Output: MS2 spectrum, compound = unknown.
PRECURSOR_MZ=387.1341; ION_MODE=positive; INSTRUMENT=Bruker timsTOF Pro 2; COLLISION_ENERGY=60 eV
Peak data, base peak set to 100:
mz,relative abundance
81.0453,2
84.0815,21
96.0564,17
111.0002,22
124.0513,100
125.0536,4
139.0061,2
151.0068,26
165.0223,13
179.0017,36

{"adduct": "[M+H]+", "neutral_mass": "386.1258", "precursor_ion": "C18H20ClN6O2+", "formula": "C18H19ClN6O2", "smiles": "Cn1ccc(NC(=O)N2CCCC(c3nc(-c4ccc(Cl)cc4)no3)C2)n1", "name": "3-[3-(4-chlorophenyl)-1,2,4-oxadiazol-5-yl]-N-(1-methyl-1H-pyrazol-3-yl)piperidine-1-carboxamide"}
